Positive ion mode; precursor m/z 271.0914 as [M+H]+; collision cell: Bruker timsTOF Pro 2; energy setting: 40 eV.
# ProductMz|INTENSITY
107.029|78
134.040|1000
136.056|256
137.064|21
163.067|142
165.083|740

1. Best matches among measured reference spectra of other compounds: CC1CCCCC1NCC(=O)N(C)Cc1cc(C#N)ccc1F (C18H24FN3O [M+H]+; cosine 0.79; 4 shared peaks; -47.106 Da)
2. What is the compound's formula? C12H15FN2O2S
3. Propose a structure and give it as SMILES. CCCS(=O)(=O)N(C)Cc1ccc(F)cc1C#N
